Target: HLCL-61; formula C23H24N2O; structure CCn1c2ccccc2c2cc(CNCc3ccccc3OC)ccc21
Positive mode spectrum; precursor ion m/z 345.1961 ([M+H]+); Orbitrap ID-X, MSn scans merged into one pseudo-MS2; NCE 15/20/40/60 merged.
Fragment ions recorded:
strong (>30%): 208.1122 180.0808
medium (5-30%): 193.0887 192.0808 191.0730 179.0731 178.0653 165.0699 152.0621
weak (<5%): 163.0543 153.0699 128.0495
